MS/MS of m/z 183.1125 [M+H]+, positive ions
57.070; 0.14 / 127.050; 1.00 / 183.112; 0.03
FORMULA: C9H14N2O2
NEUTRAL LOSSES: C4H8 (butene) to 127.050
SMILES: Cc1c(C(=O)O)cnn1C(C)(C)C
INSTRUMENT: Orbitrap ID-X
COLLISION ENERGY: 15% (normalized)
